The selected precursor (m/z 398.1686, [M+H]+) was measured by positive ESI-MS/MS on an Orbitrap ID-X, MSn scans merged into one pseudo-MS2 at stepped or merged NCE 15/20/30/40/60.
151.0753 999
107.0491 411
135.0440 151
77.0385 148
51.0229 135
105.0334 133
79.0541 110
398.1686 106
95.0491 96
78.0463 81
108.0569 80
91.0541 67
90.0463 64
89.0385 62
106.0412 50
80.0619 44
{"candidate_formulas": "C19H22F3N3O3 (0.0 ppm), C16H26ClF6NO (+1.5 ppm), C21H26ClF2NO2 (-1.7 ppm), C17H27N5O2S2 (+1.8 ppm); 53 CHNOPSFCl formulas within 5 ppm", "formula": "C19H22F3N3O3", "smiles": "c1(OC)ccc(CN2CCC(Oc3nccc(C(F)(F)F)n3)CC2)cc1OC"}
